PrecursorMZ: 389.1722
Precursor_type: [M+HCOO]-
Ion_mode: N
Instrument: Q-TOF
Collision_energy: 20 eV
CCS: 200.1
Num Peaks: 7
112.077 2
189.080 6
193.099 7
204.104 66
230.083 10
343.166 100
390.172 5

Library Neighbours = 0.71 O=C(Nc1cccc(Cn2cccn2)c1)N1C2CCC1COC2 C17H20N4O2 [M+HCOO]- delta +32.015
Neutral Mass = 344.1736
Formula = C19H24N2O4
Precursor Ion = C20H25N2O6-
Fragments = 343.166 C19H23N2O4-, 230.083 C13H12NO3-, 204.104 C12H14NO2-
Smiles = COc1ccc2oc(C(C)NC(=O)NC3C=CC(CO)C3)c(C)c2c1
Name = 1-[(1S,4R)-4-(hydroxymethyl)cyclopent-2-en-1-yl]-3-[1-(5-methoxy-3-methyl-1-benzofuran-2-yl)ethyl]urea
